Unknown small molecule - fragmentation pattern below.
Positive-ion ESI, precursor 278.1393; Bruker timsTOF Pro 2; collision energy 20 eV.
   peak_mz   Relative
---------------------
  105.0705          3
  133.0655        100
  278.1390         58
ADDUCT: [M+H]+
FORMULA: C15H19NO4
SMILES: Cc1cccc(C)c1C(=O)N1CCC(O)(C(=O)O)CC1
NAME: 1-(2,6-dimethylbenzoyl)-4-hydroxypiperidine-4-carboxylic acid
